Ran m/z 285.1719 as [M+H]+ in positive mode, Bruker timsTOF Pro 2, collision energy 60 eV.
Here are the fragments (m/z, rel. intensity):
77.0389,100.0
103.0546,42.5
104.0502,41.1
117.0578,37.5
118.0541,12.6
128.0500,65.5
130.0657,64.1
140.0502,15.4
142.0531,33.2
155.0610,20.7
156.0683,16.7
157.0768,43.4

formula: C16H20N4O
smiles: NC(=O)C1CCCCN1Cc1cnn(-c2ccccc2)c1
